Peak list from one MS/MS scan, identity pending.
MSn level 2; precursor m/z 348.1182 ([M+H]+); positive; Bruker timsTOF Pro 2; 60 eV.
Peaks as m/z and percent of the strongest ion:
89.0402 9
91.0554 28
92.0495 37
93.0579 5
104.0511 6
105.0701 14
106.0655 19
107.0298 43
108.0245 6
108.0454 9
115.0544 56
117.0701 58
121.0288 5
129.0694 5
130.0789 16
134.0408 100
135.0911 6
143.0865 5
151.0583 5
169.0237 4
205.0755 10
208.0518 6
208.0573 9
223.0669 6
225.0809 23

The [M+H]+ assignment implies a neutral mass of 348.1182 - 1.0073 = 347.1109 Da.
Of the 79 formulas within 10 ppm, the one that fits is C17H18FN3O2S (+1.6 ppm, RDBE 10).
Key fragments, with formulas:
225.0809 C14H10FN2+, loss of C3H9NO2S
134.0408 C8H5FN+, loss of C9H14N2O2S
107.0298 C7H4F+, loss of C10H15N3O2S
106.0655 C7H8N+, loss of C10H11FN2O2S
92.0495 C6H6N+, loss of C11H13FN2O2S
The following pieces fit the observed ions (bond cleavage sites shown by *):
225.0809 *c1ccc(NCc2cc(C#N)ccc2F)cc1
134.0408 *Cc1cc(C#N)ccc1F
107.0298 *Cc1cc(*)ccc1F
106.0655 *CNc1ccc(*)cc1
The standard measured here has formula C17H18FN3O2S and structure CC(C)NS(=O)(=O)c1ccc(NCc2cc(C#N)ccc2F)cc1.
